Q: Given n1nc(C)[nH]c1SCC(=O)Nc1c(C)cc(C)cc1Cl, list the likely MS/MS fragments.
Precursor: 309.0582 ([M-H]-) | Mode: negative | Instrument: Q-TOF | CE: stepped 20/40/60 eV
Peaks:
82.041 4 C3H4N3-
84.999 5
113.006 29
114.013 27 C3H4N3S-
126.013 34 C4H4N3S-
128.029 6 C4H6N3S-
154.008 100 C5H4N3OS-
154.044 11 C8H9ClN-
235.076 14
309.058 22 C13H14ClN4OS-
